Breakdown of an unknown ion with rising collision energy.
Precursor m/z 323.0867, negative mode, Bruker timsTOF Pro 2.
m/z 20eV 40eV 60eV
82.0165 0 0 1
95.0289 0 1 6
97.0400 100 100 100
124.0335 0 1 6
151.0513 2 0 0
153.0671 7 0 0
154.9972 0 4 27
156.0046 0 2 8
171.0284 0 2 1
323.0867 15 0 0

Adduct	[M-H]-
Formula	C15H17FN2O3S
Smiles	COc1ccc(F)cc1CSC(C)C(=O)Nc1cc(C)no1
